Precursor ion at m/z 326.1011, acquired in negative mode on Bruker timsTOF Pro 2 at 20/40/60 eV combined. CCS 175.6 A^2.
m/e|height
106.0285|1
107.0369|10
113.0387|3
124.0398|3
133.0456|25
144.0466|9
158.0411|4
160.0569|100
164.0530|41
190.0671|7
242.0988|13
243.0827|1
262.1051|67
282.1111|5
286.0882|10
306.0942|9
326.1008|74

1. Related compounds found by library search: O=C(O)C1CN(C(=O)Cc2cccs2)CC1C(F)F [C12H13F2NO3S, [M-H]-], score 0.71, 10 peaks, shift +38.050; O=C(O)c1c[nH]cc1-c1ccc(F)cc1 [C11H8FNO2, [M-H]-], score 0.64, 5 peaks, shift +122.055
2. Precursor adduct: [M-H]-
3. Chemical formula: C16H16F3NO3
4. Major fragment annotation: 262.1051 C15H14F2NO-; 242.0988 C15H13FNO-; 164.0530 C6H8F2NO2-; 160.0569 C10H7FN-; 133.0456 C9H6F-
5. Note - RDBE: 8
6. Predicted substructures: carboxylic acid; amide; benzene ring; pyrrolidine; aryl fluoride
7. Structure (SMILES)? C1C(C(=O)O)C(C(F)F)CN1C(=O)C1CCc2cc(F)ccc21
8. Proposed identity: rac-(3R,4R)-4-(difluoromethyl)-1-(5-fluoro-2,3-dihydro-1H-indene-1-carbonyl)pyrrolidine-3-carboxylic acid
